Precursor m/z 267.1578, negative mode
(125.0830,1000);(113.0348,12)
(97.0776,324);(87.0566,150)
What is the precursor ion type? [M-H]-. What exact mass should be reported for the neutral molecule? 268.1648. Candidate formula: C11H20N6O2. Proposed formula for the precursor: C11H19N6O2-. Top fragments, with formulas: 125.0830 C5H9N4-; 97.0776 C5H9N2-; 87.0566 C3H7N2O-. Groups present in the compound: amide. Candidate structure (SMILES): N(C(=O)C(C)n1nnnc1C(C)(C)C)C(C)C(N)=O. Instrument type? Bruker timsTOF Pro 2. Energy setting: 40 eV.
